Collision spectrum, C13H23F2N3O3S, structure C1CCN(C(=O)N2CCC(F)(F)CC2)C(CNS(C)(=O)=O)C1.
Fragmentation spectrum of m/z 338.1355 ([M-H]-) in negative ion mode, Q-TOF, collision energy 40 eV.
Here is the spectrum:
+++ (> 30 %): 93.9967, 191.0864. ++ (5–30 %): 76.9697, 78.9729, 78.9857, 217.0647, 318.1287, 338.1348. + (≤ 5 %): 80.0499, 139.0873, 189.0702.
